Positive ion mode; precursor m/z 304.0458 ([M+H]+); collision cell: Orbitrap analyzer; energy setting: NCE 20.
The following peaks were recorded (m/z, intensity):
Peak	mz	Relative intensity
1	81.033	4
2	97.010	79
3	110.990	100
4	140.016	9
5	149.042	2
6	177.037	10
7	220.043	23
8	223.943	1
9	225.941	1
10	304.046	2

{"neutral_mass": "303.0388", "precursor_ion": "C15H14NO2S2+", "fragments": "220.043 C11H10NO2S+, 177.037 C10H9OS+, 140.016 C6H6NOS+, 110.990 C5H3OS+, 97.010 C5H5S+", "formula": "C15H13NO2S2", "rdbe": "10", "smiles": "c1occc1CN(Cc1cccs1)C(=O)c1ccsc1"}
